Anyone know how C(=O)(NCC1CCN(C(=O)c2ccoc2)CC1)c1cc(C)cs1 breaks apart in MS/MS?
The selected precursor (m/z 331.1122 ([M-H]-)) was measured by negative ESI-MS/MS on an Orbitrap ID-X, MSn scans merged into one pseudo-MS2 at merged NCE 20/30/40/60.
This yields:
41.998  0.19; 56.980  0.30; 65.003  0.02; 67.019  0.02;
70.996  0.31; 96.004  0.05; 97.011  1.00; 109.029  0.04;
190.087  0.02; 233.093  0.30; 331.111  0.32
